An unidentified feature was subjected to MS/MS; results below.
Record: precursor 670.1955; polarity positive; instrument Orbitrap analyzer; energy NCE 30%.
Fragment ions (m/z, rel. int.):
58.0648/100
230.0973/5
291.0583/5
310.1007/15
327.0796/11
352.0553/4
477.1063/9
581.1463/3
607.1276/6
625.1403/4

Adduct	[M+H]+
Neutral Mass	669.1880
Precursor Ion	C35H33FN5O4S2+
Fragments	625.1403 C33H26FN4O4S2+; 607.1276 C33H24FN4O3S2+; 327.0796 C17H15N2O3S+; 310.1007 C17H16N3OS+; 58.0648 C3H8N+
Neutral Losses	C2H7N (dimethylamine or ethylamine) to 625.1403
Diagnostic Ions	58.0648 = dimethyliminium
Formula	C35H32FN5O4S2
Rdbe	22
Class	Organoheterocyclic compounds / Tetrahydroisoquinolines
Groups	carboxylic acid, amide, tertiary amine, aniline nitrogen, benzene ring, thiazole, aryl fluoride
Smiles	CN(C)CC#Cc1ccc(OCCCc2sc(N3CCc4cccc(C(=O)Nc5nc6ccccc6s5)c4C3)nc2C(=O)O)c(F)c1
